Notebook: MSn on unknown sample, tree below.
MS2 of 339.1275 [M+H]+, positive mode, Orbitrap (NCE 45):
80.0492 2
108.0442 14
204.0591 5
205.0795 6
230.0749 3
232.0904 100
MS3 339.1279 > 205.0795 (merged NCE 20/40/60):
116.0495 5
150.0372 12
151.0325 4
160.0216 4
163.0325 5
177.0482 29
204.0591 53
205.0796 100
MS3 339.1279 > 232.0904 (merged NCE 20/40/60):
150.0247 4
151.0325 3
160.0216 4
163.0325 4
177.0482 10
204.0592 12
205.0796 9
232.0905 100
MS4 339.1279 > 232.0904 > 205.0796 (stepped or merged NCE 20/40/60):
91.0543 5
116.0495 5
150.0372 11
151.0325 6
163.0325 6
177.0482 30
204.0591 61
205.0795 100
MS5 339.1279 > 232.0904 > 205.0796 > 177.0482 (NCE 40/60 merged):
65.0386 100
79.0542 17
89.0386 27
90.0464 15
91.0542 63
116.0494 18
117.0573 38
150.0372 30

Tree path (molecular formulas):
C18H19N4OS+ -(C6H5NO)-> C12H14N3S+ -(CHN)-> C11H13N2S+ -(C2H4)-> C9H9N2S+
Q: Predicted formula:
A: C18H18N4OS
Q: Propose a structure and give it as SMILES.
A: c1ccnc2c1CN(c1ncnc3sc4c(c13)CCCC4)CCO2
